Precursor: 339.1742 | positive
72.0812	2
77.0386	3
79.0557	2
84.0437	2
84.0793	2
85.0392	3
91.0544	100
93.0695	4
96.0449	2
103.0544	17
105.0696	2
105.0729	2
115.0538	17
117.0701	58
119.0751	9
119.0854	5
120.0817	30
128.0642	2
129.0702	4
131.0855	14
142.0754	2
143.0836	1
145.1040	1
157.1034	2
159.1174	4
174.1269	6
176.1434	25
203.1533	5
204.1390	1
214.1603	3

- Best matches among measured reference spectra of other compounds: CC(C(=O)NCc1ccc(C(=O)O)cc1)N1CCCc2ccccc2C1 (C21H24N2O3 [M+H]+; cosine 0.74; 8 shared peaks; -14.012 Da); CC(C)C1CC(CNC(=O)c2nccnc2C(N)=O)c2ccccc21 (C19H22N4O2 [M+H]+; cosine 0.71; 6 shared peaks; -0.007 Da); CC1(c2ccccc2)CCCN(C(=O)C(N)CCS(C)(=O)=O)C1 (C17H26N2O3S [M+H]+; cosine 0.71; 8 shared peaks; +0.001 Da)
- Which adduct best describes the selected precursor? [M+H]+
- Monoisotopic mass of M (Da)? 338.1664
- Which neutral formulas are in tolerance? C17H26N2O3S (+1.5 ppm), C13H25F2N4O2P (-4.1 ppm), C19H27ClO3 (+6.1 ppm), C17H29ClF2S (+6.7 ppm), C14H28Cl2N4O (+8.6 ppm); 43 CHNOPSFCl formulas within 10 ppm
- Neutral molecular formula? C17H26N2O3S
- Signature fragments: 91.0544 = benzyl/tropylium
- Please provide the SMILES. CC1(C)CN(C(=O)C(N)CCS(C)(=O)=O)CC1c1ccccc1
- Instrument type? Bruker timsTOF Pro 2
- Collision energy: 60 eV
- Collision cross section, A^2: 185.6
